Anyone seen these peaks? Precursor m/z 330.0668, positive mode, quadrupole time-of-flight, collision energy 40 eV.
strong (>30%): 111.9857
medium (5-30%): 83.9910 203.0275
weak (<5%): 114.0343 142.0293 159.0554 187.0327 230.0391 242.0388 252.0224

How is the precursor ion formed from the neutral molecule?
[M+H]+
From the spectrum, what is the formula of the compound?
C14H11N5O3S
Structure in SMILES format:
COC(=O)c1cn(-c2cccc(NC(=O)c3cscn3)c2)nn1
